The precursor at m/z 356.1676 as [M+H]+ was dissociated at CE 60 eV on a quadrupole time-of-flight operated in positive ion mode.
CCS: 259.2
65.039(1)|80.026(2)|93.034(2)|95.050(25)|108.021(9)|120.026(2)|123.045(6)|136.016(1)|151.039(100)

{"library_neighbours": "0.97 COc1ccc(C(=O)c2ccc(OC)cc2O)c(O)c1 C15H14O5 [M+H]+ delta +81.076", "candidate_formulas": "C18H23F2NO4 (+2.3 ppm), C13H30ClN5S2 (-7.9 ppm), C12H22N9O2P (-8.7 ppm), C14H25F3N3O2P (-9.4 ppm); 54 CHNOPSFCl formulas within 10 ppm", "formula": "C18H23F2NO4", "groups": "amide, methoxy, benzene ring", "smiles": "c1(OC)ccc(C(=O)N2CCOCC(F)(F)C2)c(OC2CCCC2)c1", "name": "4-[2-(cyclopentyloxy)-4-methoxybenzoyl]-6,6-difluoro-1,4-oxazepane"}
